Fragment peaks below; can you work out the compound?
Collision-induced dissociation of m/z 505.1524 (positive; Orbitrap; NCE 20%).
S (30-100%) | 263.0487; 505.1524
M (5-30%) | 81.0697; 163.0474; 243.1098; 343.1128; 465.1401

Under [M+H]+, neutral M equals 505.1524 - 1.0073 = 504.1451 Da.
Taking C24H23F3N4O3S from the 236 candidates at 5 ppm (+1.6 ppm error, RDBE 14).
Interpreting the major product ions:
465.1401 C24H22FN4O3S+, loss of F2H2
263.0487 C12H11N2O3S+, loss of C12H13F3N2
243.1098 C12H14F3N2+, loss of C12H10N2O3S
163.0474 C6H6F3N2+, loss of C18H18N2O3S
81.0697 C6H9+, loss of C18H15F3N4O3S
For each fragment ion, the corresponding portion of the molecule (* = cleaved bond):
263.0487 *S(=O)(=O)c1ccc(-c2ccnc(C(N)=O)c2)cc1
243.1098 *C1CCC(Nc2ccc(C(F)(F)F)cn2)CC1
163.0474 *Nc1ccc(C(F)(F)F)cn1
81.0697 *C1CCC(*)CC1
Conclusion: CCR6 inhibitor 1, C24H23F3N4O3S, C(F)(F)(F)c1ccc(NC2CCC(S(=O)(=O)c3ccc(-c4ccnc(C(N)=O)c4)cc3)CC2)nc1.
